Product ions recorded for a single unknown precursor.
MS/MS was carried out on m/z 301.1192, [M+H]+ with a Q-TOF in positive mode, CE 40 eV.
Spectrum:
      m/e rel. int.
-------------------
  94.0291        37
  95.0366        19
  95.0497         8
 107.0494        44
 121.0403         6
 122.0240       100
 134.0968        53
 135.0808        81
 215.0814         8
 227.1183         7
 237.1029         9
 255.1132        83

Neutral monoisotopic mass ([M+H]+): 301.1192 - 1.0073 = 300.1119 Da
Candidate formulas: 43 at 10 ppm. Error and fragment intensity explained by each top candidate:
C9H16N8O2S +0.8 ppm, 95%
C16H16N2O4 +3.1 ppm, 100%
C11H17ClN6O2 +5.9 ppm, 98%
C10H17N6O3P +6.5 ppm, 98%
C11H14F2N6O2 -9.0 ppm, 100%
Rather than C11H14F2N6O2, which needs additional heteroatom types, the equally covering C16H16N2O4 is selected (+3.1 ppm, RDBE 10).
Assign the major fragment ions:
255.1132 C15H15N2O2+, loss of formic acid (or H2O + CO) (CH2O2)
135.0808 C9H11O+, loss of C7H6N2O3
134.0968 C9H12N+, loss of C7H5NO4
122.0240 C6H4NO2+, loss of C10H13NO2
94.0291 C5H4NO+, loss of C11H13NO3
Final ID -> CC(C)(C(=O)O)c1ccc(NC(=O)c2cc[nH]c(=O)c2)cc1 | C16H16N2O4
